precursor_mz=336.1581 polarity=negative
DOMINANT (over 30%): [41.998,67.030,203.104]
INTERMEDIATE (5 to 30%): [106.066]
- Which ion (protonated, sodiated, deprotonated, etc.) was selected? [M-H]-
- Candidate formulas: C14H28NO6P (-0.1 ppm), C17H19N7O (+0.8 ppm), C16H32ClNS2 (-3.2 ppm); 19 CHNOPSFCl formulas within 5 ppm
- Deduce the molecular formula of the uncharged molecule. C17H19N7O
- Assign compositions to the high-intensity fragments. 106.066 C7H8N-, 67.030 C3H3N2-, 41.998 CNO-
- Proposed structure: Cc1ccc(NC(=O)NCCNc2ccc(-n3cccn3)nn2)cc1
- Instrument: Orbitrap ID-X
- Energy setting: 60% (normalized)
